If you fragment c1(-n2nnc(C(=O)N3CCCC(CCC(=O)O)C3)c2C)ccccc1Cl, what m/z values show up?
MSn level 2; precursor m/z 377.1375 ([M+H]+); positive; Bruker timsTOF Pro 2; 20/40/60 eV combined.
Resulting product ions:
194.0376:100 192.0229:45 349.1325:36 152.0268:25 377.1389:22[C18H22ClN4O3+] 156.1027:20[C8H14NO2+] 96.0814:17[C6H10N+] 164.0271:17 140.1078:17[C8H14NO+] 130.0657:11 131.0736:10 321.1370:9 220.0282:8[C10H7ClN3O+] 138.0923:8[C8H12NO+] 359.1284:6[C18H20ClN4O2+] 159.0687:6 166.0408:6[C10H4N3+] 95.0858:6[C7H11+] 111.0002:5[C6H4Cl+] 178.0423:4
